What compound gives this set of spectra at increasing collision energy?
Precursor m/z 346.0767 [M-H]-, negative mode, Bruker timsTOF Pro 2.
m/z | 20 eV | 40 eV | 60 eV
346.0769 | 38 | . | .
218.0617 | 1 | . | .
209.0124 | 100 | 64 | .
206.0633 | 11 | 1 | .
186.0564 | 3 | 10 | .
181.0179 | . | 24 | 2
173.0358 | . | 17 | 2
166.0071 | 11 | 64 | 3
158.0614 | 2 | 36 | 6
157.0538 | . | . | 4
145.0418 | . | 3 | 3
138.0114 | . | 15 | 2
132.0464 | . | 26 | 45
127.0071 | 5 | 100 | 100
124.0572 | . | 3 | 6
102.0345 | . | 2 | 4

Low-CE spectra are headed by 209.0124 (C9H6ClN2O2-); high-CE spectra are headed by 127.0071 (C5H4ClN2-).
fragments: 209.0124 C9H6ClN2O2-, 206.0633 C11H9FNO2-, 181.0179 C8H6ClN2O-, 173.0358 C9H5N2O2-, 158.0614 C10H8NO-, 127.0071 C5H4ClN2-
formula: C17H15ClFN3O2
smiles: Cc1ccc(N2CC(C(=O)Nc3ccc(Cl)cn3)CC2=O)c(F)c1
